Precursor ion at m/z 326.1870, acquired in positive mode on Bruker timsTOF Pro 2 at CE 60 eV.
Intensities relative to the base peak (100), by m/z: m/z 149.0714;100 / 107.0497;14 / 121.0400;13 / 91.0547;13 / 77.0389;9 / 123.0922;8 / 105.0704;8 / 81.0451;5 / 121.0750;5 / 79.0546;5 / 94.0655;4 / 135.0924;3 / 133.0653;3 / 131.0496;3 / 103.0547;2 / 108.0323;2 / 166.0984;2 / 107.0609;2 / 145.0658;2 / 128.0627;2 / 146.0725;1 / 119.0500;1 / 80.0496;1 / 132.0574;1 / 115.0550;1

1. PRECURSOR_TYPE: [M+H]+
2. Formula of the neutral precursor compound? C19H23N3O2
3. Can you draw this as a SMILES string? O=C(NCc1ccccc1OCC1CC1)c1cnn2c1CCCC2
